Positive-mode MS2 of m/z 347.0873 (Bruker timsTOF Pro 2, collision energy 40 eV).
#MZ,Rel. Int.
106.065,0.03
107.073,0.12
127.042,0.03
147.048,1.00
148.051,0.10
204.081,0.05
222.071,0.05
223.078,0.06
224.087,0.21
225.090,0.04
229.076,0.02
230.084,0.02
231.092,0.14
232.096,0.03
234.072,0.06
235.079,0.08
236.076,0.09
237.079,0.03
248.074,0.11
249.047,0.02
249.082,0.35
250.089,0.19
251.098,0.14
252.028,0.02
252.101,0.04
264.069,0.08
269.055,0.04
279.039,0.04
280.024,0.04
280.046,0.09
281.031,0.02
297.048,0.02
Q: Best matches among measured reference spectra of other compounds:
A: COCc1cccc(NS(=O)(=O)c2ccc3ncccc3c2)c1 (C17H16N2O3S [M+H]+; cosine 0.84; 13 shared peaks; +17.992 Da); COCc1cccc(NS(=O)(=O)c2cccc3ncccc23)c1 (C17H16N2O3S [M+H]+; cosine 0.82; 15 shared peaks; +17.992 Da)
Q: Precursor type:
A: [M+H]+
Q: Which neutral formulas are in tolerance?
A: C17H18N2O2S2 (-2.7 ppm), C17H15FN2O3S (+3.7 ppm), C12H18N4O4S2 (+8.9 ppm); 111 CHNOPSFCl formulas within 10 ppm
Q: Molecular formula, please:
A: C17H15FN2O3S
Q: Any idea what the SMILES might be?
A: COCc1cccc(NS(=O)(=O)c2ccc(F)c3ncccc23)c1
Q: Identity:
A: 8-fluoro-N-[3-(methoxymethyl)phenyl]quinoline-5-sulfonamide
